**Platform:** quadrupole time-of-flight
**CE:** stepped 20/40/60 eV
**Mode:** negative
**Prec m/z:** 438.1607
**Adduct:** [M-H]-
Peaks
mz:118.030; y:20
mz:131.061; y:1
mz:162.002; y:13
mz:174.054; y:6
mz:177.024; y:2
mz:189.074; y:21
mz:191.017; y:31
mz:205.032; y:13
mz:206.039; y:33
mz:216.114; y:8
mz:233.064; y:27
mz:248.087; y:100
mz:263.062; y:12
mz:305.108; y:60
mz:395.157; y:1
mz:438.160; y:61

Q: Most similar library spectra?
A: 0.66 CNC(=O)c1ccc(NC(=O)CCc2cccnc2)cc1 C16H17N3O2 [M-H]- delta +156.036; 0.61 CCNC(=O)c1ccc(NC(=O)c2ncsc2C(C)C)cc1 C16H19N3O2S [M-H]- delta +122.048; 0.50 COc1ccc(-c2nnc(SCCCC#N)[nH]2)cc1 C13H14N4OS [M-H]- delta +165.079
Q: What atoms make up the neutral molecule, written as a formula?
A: C22H25N5O3S
Q: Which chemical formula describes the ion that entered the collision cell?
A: C22H24N5O3S-
Q: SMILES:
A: COc1ccc(-c2nnc(SCC(=O)NC(=O)NCc3ccccc3)n2C(C)C)cc1
